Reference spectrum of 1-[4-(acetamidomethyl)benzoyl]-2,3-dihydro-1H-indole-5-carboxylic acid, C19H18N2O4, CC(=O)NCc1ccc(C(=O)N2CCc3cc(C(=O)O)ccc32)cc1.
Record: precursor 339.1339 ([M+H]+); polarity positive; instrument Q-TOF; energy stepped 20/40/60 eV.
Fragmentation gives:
Ion m/z	RelativeIntensity	annotation
77.0389	42	C6H5+
79.0543	55	C6H7+
89.0386	232	C7H5+
90.0466	344	C7H6+
106.0654	176	C7H8N+
116.0498	43	C8H6N+
118.0418	393	C8H6O+
134.0607	165	C8H8NO+
176.0715	653	C10H10NO2+
280.0972	110	C17H14NO3+
321.1236	999	C19H17N2O3+
339.1322	47	C19H19N2O4+
